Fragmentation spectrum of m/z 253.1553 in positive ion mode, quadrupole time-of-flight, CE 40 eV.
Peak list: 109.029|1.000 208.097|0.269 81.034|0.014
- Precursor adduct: [M+H]+
- What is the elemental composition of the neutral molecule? C13H20N2O3
- Fragment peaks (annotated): 208.097 C11H14NO3+, 109.029 C6H5O2+
- Translate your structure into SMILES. Cc1ccoc1C(=O)N1CC(O)CC1CN(C)C
